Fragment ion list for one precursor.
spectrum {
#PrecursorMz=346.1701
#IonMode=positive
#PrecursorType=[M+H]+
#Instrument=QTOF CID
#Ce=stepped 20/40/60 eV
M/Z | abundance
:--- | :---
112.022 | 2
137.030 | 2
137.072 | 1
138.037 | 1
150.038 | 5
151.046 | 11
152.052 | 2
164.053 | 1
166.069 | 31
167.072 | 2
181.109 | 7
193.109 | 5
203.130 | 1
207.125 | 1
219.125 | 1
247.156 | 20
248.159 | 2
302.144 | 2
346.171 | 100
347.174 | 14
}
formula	C17H23N5OS
name	4-{6-[3-(4-methyl-1,3-thiazol-2-yl)piperidin-1-yl]pyrimidin-4-yl}morpholine
smiles	Cc1csc(C2CCCN(c3cc(N4CCOCC4)ncn3)C2)n1
